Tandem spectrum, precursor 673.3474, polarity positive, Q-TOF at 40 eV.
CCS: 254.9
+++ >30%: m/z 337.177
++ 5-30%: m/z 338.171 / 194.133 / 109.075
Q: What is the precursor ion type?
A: [2M+H]+
Q: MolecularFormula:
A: C18H20N6O
Q: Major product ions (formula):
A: 337.177 C18H21N6O+; 109.075 C6H9N2+
Q: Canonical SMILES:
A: Cc1n[nH]c(C)c1C1COCCN1Cc1cnc2ccc(C#N)cn12
